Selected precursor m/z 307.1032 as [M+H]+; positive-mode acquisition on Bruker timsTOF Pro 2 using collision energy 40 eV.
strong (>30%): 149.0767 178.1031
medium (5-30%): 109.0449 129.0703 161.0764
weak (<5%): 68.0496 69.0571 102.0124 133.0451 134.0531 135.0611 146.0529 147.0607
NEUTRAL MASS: 306.0951
PRECURSOR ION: C14H16FN4OS+
FRAGMENTS: 178.1031 C11H13FN+, 161.0764 C11H10F+, 149.0767 C10H10F+, 147.0607 C10H8F+, 134.0531 C9H7F+, 129.0703 C10H9+, 109.0449 C7H6F+
DIAGNOSTIC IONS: 109.0449 = fluorobenzyl
FORMULA: C14H15FN4OS
RDBE: 9
GROUPS: amide, tertiary amine, benzene ring, pyrrolidine, aryl fluoride
SMILES: O=C(CN1CCCC1c1cccc(F)c1)Nc1nncs1
